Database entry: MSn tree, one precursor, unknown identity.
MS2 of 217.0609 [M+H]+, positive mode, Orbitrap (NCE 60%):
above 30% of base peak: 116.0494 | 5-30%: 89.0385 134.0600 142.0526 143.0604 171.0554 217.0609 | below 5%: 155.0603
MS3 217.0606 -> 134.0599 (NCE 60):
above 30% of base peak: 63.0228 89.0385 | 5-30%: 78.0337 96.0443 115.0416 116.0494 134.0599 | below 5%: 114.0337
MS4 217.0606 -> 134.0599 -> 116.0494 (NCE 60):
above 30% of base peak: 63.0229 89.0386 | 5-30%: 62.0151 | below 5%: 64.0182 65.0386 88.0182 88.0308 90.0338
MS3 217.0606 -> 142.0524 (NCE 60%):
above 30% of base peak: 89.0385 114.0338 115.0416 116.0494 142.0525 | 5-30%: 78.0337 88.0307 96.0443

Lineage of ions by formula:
C11H9N2O3+ -(C2H3O3)-> C9H6N2+
- Neutral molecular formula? C11H8N2O3
- Output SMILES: O=C(O)c1ccc(-c2ccccn2)[nH]c1=O
